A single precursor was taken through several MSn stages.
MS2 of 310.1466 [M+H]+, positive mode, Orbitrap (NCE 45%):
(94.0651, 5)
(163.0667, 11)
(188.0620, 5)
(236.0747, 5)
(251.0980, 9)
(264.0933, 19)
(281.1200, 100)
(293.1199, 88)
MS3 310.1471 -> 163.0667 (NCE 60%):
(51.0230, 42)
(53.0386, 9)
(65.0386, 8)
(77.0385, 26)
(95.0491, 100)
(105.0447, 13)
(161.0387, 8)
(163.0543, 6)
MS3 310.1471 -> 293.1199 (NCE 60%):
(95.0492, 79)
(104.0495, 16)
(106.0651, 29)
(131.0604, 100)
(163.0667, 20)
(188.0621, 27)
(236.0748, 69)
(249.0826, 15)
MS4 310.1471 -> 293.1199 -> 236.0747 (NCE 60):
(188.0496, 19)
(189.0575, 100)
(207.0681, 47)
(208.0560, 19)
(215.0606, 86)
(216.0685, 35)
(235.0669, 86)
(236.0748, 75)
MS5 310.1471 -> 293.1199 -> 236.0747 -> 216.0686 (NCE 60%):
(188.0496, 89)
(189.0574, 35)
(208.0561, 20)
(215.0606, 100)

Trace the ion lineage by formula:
C17H17FN5+ -(H3N)-> C17H14FN4+
FORMULA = C17H16FN5
CLASS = Benzene and substituted derivatives / Phenylmethylamines
SMILES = NCc1ccc(Nc2ncc(F)c(Nc3ccccc3)n2)cc1
